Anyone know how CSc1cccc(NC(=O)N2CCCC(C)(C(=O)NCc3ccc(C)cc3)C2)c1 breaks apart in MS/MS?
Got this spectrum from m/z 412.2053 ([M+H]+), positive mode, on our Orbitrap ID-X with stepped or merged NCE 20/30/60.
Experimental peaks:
abundant (over 30%):
98.0964 105.0696 273.1597
less abundant (5 to 30%):
412.2053
low abundance (up to 5%):
70.0652 79.0543 124.0759 245.1647
